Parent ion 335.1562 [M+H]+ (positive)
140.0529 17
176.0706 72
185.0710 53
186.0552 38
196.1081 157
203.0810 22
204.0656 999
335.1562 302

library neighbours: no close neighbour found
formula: C18H20F2N2O2
smiles: C1CC(NC(=O)c2[nH]c(=O)c3ccccc3c2C)CCC1C(F)F
instrument: Orbitrap ID-X
collision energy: NCE 20%
